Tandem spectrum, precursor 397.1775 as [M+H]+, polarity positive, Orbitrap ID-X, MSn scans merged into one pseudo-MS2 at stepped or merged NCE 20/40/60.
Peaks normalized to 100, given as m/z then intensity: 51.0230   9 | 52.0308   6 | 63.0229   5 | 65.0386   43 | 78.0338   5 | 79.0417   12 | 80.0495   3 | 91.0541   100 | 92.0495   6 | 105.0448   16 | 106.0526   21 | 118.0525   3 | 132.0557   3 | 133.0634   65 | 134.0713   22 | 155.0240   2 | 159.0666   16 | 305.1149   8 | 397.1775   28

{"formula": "C23H20N6O", "smiles": "COc1cccc2c(NCc3ccccc3)nc(-n3c(N)nc4ccccc43)nc12"}
